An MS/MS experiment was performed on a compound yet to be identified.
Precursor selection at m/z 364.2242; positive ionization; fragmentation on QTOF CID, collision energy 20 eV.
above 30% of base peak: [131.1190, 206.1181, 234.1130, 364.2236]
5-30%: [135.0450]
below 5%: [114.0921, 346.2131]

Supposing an [M+H]+ ion, M works out to 364.2242 - 1.0073 = 363.2169 Da.
Filtering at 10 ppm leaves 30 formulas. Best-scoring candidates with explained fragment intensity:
C19H29N3O4 +3.1 ppm, 83%
C10H28F3N9S +7.9 ppm, 81%
C16H31ClFN5O -8.8 ppm, 82%
Result: C19H29N3O4 (+3.1 ppm, RDBE 7). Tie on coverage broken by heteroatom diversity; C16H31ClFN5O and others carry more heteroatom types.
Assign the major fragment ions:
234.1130 C13H16NO3+, loss of C6H14N2O
206.1181 C12H16NO2+, loss of C7H14N2O2
135.0450 C8H7O2+, loss of C11H23N3O2; methylenedioxybenzyl or methoxybenzoyl
131.1190 C6H15N2O+, loss of C13H15NO3
Substructure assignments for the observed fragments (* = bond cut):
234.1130 *C(=O)C(NC(=O)c1ccccc1OC)C(C)C
206.1181 *C(NC(=O)c1ccccc1OC)C(C)C
135.0450 *C(=O)c1ccccc1OC
131.1190 *NCC1CN(C)CCO1
Compound: c1(OC)ccccc1C(=O)NC(C(=O)NCC1CN(C)CCO1)C(C)C; Formula: C19H29N3O4
